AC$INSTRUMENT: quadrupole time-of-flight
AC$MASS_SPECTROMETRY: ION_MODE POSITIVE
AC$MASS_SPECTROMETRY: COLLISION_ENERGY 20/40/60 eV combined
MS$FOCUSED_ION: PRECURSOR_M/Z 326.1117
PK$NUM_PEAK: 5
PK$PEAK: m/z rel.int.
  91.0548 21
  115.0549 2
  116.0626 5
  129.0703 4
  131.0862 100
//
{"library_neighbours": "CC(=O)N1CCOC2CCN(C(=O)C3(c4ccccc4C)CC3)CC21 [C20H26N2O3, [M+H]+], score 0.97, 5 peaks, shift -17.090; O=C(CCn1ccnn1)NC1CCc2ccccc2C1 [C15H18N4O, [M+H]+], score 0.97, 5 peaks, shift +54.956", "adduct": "[M+H]+", "neutral_mass": "325.1038", "candidate_formulas": "C9H20Cl2F3N5 (-1.1 ppm), C15H14F3N3O2 (+1.9 ppm), C13H11N9O2 (+2.6 ppm), C20H17ClFN (+3.3 ppm); 58 CHNOPSFCl formulas within 10 ppm", "formula": "C15H14F3N3O2", "fragments": "129.0703 C10H9+", "name": "N-{[3-(trifluoromethyl)-1,2,4-oxadiazol-5-yl]methyl}-1,2,3,4-tetrahydronaphthalene-1-carboxamide", "smiles": "O=C(NCc1nc(C(F)(F)F)no1)C1CCCc2ccccc21"}
